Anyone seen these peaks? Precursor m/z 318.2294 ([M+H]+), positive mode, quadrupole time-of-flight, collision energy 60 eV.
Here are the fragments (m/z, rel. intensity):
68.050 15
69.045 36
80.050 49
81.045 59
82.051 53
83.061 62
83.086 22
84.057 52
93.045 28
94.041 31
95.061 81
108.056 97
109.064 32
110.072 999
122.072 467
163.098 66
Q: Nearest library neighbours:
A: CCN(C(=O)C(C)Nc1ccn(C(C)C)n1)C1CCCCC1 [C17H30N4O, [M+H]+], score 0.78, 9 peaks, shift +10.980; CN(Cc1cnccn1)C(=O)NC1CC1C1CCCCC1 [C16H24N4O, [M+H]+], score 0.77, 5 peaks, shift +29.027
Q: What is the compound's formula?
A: C17H27N5O
Q: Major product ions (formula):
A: 163.098 C8H11N4+; 122.072 C6H8N3+; 110.072 C5H8N3+; 108.056 C5H6N3+; 95.061 C5H7N2+
Q: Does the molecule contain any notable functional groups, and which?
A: amide, nitrile, pyrazole
Q: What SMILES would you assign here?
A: CCN(C(=O)C(C)Nc1ccn(CCC#N)n1)C1CCCCC1
